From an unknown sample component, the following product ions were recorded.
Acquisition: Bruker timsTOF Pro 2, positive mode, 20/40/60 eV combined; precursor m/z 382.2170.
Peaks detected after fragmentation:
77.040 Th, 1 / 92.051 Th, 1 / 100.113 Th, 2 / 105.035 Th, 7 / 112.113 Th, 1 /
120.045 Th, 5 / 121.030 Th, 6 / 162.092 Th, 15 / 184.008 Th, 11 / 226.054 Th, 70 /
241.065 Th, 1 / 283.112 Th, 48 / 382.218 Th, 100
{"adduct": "[M+H]+", "precursor_ion": "C19H32N3O3S+", "fragments": "283.112 C13H19N2O3S+, 226.054 C10H12NO3S+, 184.008 C7H6NO3S+, 162.092 C10H12NO+, 120.045 C7H6NO+, 105.035 C7H5O+", "formula": "C19H31N3O3S", "groups": "amide, tertiary amine, sulfonamide, benzene ring, piperidine", "smiles": "CC1CCN(CCCNC(=O)c2ccc(S(=O)(=O)NC(C)C)cc2)CC1"}
